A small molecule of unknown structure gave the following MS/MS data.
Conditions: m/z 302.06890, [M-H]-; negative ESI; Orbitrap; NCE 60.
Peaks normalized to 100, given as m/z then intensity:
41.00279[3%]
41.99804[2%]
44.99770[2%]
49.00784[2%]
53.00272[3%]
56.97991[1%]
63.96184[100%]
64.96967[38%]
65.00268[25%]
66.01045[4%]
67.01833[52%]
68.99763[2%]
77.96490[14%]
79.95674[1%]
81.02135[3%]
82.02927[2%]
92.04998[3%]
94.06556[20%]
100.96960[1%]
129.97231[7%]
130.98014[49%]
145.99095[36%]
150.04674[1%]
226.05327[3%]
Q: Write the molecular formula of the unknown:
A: C12H17NO6S
Q: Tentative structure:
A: COCC1(C(=O)O)CCN(S(=O)(=O)c2ccoc2)CC1
